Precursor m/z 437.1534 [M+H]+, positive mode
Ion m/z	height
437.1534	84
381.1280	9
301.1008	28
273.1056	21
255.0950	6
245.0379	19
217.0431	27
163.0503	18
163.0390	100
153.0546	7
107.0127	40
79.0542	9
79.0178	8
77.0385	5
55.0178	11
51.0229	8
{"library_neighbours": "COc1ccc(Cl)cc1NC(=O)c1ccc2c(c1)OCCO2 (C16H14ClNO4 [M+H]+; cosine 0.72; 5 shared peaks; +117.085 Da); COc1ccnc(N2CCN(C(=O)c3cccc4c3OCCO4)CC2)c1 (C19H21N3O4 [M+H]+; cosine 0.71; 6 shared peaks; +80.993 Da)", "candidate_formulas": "C24H24N2O4S (+1.0 ppm), C27H23F3S (-2.6 ppm), C21H22F2N2O6 (+3.5 ppm), C25H25O5P (+5.0 ppm); 120 CHNOPSFCl formulas within 5 ppm", "formula": "C24H24N2O4S", "precursor_ion": "C24H25N2O4S+", "fragments": "301.1008 C16H17N2O2S+, 163.0390 C9H7O3+, 107.0127 C6H3O2+", "smiles": "CCc1c2c(nc3sc(C(=O)c4ccc5c(c4)OCCO5)c(N)c13)CC(C)(C)CC2=O", "instrument": "Orbitrap ID-X, MSn scans merged into one pseudo-MS2", "collision_energy": "merged NCE 20/40/60"}
